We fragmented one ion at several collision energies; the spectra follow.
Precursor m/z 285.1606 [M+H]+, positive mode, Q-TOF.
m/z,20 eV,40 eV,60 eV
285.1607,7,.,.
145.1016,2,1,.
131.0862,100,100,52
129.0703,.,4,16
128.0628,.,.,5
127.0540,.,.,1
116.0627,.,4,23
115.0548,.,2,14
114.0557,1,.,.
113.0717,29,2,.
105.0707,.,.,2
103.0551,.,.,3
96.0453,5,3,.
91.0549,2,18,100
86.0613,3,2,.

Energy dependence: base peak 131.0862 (C10H11+) at low CE -> 91.0549 (C7H7+) at high CE.
Question: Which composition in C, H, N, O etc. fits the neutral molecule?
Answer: C17H20N2O2
Question: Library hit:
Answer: N-(3,5-dimethyl-1,2-oxazol-4-yl)-2-(1,2,3,4-tetrahydronaphthalen-1-yl)acetamide
Question: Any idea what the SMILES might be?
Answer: Cc1noc(C)c1NC(=O)CC1CCCc2ccccc21
